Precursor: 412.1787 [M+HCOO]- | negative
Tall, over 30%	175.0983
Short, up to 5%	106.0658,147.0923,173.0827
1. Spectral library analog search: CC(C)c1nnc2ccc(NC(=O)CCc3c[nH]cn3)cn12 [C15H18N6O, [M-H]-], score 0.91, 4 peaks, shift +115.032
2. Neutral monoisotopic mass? 367.1808
3. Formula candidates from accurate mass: C20H30FNS2 (+0.3 ppm), C13H30N5O3PS (-0.5 ppm), C20H22FN5O (-0.9 ppm), C9H25ClF3N9O (-4.8 ppm); 23 CHNOPSFCl formulas within 5 ppm
4. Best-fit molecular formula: C20H22FN5O
5. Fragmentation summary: 175.0983 C9H11N4-
6. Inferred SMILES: CC(C)c1nnc2ccc(NC(=O)NC3CC(c4cccc(F)c4)C3)cn12
7. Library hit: 1-[3-(propan-2-yl)-[1,2,4]triazolo[4,3-a]pyridin-6-yl]-3-[(1r,3r)-3-(3-fluorophenyl)cyclobutyl]urea
8. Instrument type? Orbitrap ID-X
9. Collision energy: 60% (normalized)
